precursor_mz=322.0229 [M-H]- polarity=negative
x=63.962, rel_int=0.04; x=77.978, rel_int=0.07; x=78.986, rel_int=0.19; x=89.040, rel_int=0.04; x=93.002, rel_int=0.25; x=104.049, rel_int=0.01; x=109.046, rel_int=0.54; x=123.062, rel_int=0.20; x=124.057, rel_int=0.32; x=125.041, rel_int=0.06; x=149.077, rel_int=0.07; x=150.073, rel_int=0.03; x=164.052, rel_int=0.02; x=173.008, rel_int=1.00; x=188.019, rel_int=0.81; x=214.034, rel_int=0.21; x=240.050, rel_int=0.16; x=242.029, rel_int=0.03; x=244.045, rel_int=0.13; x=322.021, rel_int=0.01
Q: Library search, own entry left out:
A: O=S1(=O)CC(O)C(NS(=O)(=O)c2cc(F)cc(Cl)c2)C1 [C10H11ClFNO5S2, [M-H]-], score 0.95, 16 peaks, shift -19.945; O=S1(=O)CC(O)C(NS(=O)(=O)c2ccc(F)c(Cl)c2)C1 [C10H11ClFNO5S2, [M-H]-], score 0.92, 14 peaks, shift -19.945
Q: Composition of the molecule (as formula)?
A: C11H14FNO5S2
Q: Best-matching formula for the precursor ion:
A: C11H13FNO5S2-
Q: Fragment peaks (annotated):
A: 188.019 C7H7FNO2S-, 173.008 C7H6FO2S-, 109.046 C7H6F-
Q: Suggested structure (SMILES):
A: C1C(NS(=O)(=O)c2cc(C)cc(F)c2)C(O)CS1(=O)=O
Q: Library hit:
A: rac-3-fluoro-N-[(3R,4R)-4-hydroxy-1,1-dioxo-1lambda6-thiolan-3-yl]-5-methylbenzene-1-sulfonamide
Q: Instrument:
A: Bruker timsTOF Pro 2
Q: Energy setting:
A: 40 eV
Q: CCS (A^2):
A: 166.0
